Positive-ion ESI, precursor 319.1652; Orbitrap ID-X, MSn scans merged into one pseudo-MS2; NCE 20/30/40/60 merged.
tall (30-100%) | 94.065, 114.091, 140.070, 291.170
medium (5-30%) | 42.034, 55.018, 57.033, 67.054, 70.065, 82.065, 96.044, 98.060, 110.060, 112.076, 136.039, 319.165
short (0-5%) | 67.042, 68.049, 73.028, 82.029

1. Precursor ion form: [M+H]+
2. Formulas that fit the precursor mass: C17H22N2O4 (-0.1 ppm), C8H24FN6O4P (-0.5 ppm), C11H23N6O3P (+3.1 ppm); 17 CHNOPSFCl formulas within 5 ppm
3. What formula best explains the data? C17H22N2O4
4. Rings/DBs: 8
5. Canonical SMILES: c1(N2C(=O)CC(N3CCOCC3)C2=O)ccccc1OCCC
